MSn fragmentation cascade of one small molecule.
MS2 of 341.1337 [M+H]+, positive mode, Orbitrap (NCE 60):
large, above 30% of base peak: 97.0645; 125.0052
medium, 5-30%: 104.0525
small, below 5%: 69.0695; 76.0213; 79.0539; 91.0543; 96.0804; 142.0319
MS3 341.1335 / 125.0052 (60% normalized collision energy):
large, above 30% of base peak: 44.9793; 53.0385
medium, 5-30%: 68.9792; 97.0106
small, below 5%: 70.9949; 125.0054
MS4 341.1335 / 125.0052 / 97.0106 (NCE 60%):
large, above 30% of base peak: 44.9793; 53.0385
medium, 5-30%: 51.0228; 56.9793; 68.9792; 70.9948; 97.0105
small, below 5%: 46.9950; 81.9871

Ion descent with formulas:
C16H25N2O2S2+, minus C10H20N2OS gives C6H5OS+, minus CO gives C5H5S+
What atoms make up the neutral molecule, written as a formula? C16H24N2O2S2. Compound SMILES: Cc1csc(C(=O)NCC2(N3CCSCC3)CCOCC2)c1.
